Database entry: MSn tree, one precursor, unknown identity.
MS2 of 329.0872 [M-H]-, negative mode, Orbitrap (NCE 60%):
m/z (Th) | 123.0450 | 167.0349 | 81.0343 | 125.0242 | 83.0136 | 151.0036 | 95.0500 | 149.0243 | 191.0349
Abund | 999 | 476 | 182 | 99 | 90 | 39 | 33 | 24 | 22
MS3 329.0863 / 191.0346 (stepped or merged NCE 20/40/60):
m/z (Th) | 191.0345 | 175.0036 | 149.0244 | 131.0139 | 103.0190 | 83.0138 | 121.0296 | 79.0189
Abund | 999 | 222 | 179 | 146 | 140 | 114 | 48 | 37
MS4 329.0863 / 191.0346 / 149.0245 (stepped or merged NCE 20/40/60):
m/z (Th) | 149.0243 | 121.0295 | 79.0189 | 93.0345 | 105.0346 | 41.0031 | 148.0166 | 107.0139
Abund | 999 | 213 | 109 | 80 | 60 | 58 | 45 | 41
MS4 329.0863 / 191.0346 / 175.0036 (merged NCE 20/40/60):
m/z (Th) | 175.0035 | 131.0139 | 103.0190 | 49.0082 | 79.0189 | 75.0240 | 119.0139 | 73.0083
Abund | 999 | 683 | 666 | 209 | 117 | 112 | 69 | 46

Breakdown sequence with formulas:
C14H17O9-, minus C4H10O5 gives C10H7O4-, minus C2H2O gives C8H5O3-
C14H17O9-, minus C4H10O5 gives C10H7O4-, minus CH4 gives C9H3O4-
Q: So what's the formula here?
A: C14H18O9
Q: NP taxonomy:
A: Polyketides > Phloroglucinols
Q: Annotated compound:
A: Phloracetophenone 4'-O-glucoside
Q: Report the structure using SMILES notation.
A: CC(=O)c1c(O)cc(OC2OC(CO)C(O)C(O)C2O)cc1O
